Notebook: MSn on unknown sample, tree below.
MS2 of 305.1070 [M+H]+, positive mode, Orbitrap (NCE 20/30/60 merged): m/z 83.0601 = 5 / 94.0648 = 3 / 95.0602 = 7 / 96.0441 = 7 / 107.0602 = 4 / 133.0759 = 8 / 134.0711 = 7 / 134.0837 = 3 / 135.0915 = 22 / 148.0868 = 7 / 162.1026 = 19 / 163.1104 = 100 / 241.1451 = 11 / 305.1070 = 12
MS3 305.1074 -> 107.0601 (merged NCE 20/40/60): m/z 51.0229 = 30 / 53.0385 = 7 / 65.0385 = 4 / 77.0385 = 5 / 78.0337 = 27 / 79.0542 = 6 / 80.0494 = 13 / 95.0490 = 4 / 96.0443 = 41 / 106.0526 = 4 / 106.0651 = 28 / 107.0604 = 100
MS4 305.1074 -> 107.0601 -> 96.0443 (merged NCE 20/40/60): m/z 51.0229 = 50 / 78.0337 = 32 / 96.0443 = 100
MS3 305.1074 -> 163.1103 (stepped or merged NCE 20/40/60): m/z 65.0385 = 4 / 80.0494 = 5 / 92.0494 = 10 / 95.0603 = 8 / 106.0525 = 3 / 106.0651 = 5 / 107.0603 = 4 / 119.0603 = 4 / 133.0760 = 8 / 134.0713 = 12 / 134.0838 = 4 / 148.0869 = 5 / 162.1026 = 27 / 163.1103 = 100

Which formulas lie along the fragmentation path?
C14H17N4O2S+ -(C8H10N2O2S)-> C6H7N2+
C14H17N4O2S+ -(C5H4NO2S)-> C9H13N3+
- Give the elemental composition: C14H16N4O2S
- Predicted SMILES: Cn1cc(C2=CCCN(S(=O)(=O)c3ccccn3)C2)cn1
